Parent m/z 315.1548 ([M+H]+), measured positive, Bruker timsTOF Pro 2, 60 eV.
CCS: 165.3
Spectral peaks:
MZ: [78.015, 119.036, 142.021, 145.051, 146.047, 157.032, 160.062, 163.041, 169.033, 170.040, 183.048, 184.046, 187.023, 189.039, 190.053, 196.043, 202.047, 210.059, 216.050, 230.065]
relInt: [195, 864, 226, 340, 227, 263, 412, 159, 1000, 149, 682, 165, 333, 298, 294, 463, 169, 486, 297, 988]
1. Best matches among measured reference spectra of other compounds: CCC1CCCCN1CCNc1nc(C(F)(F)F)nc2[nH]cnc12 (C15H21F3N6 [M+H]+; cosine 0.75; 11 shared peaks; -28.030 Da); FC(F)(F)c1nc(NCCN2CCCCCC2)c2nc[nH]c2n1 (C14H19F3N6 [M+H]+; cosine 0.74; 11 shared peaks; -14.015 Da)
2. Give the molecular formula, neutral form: C13H17F3N6
3. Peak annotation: 230.065 C8H7F3N5+; 169.033 C6H3F2N4+; 119.036 C5H3N4+
4. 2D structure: CC1CCN(c2nc(C(F)(F)F)nc3[nH]cnc23)CC1CN
